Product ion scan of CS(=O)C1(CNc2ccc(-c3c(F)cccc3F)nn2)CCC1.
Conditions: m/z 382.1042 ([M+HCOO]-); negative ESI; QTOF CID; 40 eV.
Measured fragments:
106.0688,2;
113.0198,8;
217.0575,4;
224.0871,6;
255.0736,3;
272.1002,100;
337.0959,2
Collision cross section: 193.0
